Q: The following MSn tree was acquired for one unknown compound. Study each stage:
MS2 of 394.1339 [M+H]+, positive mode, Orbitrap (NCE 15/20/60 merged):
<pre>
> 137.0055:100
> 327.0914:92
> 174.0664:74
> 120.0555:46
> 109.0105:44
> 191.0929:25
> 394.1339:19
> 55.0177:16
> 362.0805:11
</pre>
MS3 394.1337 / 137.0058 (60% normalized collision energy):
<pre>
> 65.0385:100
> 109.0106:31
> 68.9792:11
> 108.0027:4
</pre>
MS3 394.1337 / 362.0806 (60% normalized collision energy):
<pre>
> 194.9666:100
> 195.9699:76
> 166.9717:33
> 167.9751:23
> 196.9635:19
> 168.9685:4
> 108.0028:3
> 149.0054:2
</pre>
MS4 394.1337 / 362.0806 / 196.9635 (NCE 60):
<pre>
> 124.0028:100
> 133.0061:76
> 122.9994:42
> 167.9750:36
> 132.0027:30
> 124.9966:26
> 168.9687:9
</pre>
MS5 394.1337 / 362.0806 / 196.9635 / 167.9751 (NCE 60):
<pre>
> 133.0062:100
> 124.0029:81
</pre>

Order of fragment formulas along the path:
C20H20N5O2S+, minus C13H15N5O gives C7H5OS+
C20H20N5O2S+, minus CH6N gives C19H14N4O2S+
Proposed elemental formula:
C20H19N5O2S
2D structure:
O=C(CC(c1ccsc1)n1cccc1)NCCc1nc(-c2ccccn2)no1
